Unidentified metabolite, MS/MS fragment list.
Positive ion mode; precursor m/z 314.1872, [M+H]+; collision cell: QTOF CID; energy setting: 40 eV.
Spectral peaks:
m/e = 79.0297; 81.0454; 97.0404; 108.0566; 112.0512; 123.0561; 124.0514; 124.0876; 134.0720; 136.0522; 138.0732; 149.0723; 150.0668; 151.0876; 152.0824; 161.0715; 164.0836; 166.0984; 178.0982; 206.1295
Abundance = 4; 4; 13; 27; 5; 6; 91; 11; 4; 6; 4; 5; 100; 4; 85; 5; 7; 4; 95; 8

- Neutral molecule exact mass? 313.1790
- The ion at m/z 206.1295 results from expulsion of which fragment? C7H8O
- Formula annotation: C18H23N3O2
- What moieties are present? aniline nitrogen, benzene ring, piperidine
- SMILES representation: CCOc1nccnc1N1CCC(Oc2ccc(C)cc2)CC1
